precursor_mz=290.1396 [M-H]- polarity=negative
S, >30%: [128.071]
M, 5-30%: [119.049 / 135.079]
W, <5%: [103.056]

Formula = C16H21NO4
Groups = carboxylic acid; amide; methoxy; benzene ring; pyrrolidine
Name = 2-(1-{2-[3-(methoxymethyl)phenyl]acetyl}pyrrolidin-2-yl)acetic acid
Smiles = COCc1cccc(CC(=O)N2CCCC2CC(=O)O)c1
Instrument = Bruker timsTOF Pro 2
Collision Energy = 60 eV
Ccs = 191.8
